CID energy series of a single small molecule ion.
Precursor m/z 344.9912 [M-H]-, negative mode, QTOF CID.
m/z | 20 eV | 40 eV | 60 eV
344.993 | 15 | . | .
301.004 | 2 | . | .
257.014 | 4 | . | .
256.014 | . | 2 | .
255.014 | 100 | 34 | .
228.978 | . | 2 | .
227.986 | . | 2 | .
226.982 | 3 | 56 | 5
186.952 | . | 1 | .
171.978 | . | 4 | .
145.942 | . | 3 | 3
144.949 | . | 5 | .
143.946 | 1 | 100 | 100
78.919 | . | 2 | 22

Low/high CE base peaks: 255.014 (C10H12BrN2O-) / 143.946 (C4H3BrN-).
Fragments: 255.014 C10H12BrN2O-, 226.982 C8H8BrN2O-, 143.946 C4H3BrN-, 78.919 Br-
Formula: C12H15BrN2O3S
Smiles: c1c(Br)cn(CC)c1C(=O)NC1(C(=O)O)CCSC1
